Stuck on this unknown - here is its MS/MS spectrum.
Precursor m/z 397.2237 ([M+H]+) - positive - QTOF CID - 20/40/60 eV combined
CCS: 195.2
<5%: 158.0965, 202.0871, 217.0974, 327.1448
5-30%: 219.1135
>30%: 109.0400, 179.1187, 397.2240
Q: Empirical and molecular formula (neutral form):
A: C22H28N4O3
Q: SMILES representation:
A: CCC(CC)n1nc(C(=O)N2CCc3c(cccc3N3CCOC3=O)C2)cc1C
